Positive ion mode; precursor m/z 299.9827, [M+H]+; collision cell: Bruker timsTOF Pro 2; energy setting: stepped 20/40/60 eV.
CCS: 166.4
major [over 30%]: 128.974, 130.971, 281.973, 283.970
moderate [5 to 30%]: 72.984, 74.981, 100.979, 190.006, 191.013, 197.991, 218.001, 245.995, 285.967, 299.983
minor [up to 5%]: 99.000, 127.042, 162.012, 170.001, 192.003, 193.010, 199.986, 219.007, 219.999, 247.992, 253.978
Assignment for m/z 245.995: C12H5ClNO3+. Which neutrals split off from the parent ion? H2O (water) to 281.973. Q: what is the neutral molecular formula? C12H7Cl2NO4. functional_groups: carboxylic acid; amide; benzene ring; furan; aryl chloride. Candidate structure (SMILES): O=C(O)c1cc(Cl)cc(NC(=O)c2ccc(Cl)o2)c1. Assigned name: 3-chloro-5-(5-chlorofuran-2-amido)benzoic acid.
